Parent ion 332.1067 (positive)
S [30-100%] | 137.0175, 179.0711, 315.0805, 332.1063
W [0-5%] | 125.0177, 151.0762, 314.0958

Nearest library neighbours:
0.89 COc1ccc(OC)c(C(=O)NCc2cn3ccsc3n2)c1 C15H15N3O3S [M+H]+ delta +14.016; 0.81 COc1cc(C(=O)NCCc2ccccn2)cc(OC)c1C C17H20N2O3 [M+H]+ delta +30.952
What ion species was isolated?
[M+H]+
So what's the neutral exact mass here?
331.0991
Which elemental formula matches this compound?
C16H17N3O3S
Q: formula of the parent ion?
C16H18N3O3S+
Note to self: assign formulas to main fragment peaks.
315.0805 C16H15N2O3S+, 179.0711 C10H11O3+, 137.0175 C6H5N2S+
Molecular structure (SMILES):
COc1cc(C(=O)NCc2cn3ccsc3n2)cc(OC)c1C
MS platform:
Bruker timsTOF Pro 2
Which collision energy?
20 eV
CCS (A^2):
184.5
